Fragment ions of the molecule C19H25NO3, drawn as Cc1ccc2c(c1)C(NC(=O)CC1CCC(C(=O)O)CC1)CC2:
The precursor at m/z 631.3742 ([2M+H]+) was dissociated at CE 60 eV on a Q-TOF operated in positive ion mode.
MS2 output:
81.0718;64 = C6H9+ / 91.0545;29 = C7H7+ / 123.0806;21 = C8H11O+ / 131.0862;999 = C10H11+ / 140.1068;292 = C8H14NO+ / 141.0913;23 = C8H13O2+ / 168.1027;154 = C9H14NO2+
CCS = 250.5
